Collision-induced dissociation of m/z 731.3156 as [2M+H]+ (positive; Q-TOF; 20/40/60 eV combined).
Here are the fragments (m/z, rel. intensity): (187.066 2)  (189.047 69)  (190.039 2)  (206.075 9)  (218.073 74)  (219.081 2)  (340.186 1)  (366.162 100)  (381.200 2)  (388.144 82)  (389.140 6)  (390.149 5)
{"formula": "C21H20FN3O2", "fragments": "218.073 C11H9FN3O+", "smiles": "Fc1ccc(-c2cc(C(=O)NCC3CCOC3c3ccccc3)n[nH]2)cc1"}
